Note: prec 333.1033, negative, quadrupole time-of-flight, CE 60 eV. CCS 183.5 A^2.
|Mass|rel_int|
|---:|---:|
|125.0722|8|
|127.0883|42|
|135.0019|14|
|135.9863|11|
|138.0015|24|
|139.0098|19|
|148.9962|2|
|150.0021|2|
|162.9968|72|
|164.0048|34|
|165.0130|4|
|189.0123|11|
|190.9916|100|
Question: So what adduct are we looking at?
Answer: [M-H]-
Question: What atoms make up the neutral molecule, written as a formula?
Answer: C15H18N4O3S
Question: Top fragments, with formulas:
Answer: 190.9916 C8H3N2O2S-; 189.0123 C9H5N2OS-; 165.0130 C7H5N2OS-; 164.0048 C7H4N2OS-; 162.9968 C7H3N2OS-; 135.0019 C6H3N2S-; 127.0883 C6H11N2O-; 125.0722 C6H9N2O-
Question: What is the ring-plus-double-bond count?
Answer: 9
Question: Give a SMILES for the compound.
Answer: COc1cccc2sc(NC(=O)N3CCC(C(N)=O)CC3)nc12
